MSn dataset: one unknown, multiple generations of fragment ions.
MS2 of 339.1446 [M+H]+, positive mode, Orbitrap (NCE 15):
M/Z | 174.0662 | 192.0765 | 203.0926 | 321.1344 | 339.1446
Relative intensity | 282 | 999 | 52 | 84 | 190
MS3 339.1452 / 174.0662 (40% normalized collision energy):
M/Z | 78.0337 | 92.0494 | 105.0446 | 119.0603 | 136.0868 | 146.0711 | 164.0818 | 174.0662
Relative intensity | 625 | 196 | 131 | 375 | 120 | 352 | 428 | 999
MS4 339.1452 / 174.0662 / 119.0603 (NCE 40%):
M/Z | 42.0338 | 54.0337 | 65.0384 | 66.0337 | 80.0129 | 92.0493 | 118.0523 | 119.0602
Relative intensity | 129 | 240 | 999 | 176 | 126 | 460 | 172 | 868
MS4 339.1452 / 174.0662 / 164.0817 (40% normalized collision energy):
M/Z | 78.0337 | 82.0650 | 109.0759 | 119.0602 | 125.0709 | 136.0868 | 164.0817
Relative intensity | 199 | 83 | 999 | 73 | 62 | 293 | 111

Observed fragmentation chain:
C18H19N4O3+, minus C9H11NO2 gives C9H8N3O+, minus C2HNO gives C7H7N2+
- Predicted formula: C18H18N4O3
- Please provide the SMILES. Cc1cc(C)n2ncc(C(=O)NCC(C(=O)O)c3ccccc3)c2n1
